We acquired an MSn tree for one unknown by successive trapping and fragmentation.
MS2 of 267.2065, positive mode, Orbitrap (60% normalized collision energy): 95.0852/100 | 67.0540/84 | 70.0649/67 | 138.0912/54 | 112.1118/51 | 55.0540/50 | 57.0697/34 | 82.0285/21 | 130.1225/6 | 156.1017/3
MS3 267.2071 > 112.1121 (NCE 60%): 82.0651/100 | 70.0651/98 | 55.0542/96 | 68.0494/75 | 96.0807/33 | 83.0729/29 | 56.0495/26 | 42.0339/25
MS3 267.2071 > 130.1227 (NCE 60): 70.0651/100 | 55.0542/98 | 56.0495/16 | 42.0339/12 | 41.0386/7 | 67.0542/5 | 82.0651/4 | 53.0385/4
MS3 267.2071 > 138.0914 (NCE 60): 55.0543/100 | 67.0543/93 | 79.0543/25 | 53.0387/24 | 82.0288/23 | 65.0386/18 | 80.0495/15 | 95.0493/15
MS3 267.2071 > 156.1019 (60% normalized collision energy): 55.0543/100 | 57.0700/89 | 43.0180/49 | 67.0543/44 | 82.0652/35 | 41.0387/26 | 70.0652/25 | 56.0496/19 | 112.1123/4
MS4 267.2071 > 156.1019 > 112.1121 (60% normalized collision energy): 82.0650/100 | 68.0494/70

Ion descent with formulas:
C15H27N2O2+ -(C8H13NO2)-> C7H14N+
C15H27N2O2+ -(C8H11NO)-> C7H16NO+
C15H27N2O2+ -(C7H15NO)-> C8H12NO+
C15H27N2O2+ -(C7H13N)-> C8H14NO2+ -(CO2)-> C7H14N+
Adduct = [M+H]+
Formula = C15H26N2O2
Name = N-[(cyclohex-1-en-1-yl)methyl]-4-hydroxy-3,3-dimethylpiperidine-1-carboxamide
Smiles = CC1(C)CN(C(=O)NCC2=CCCCC2)CCC1O
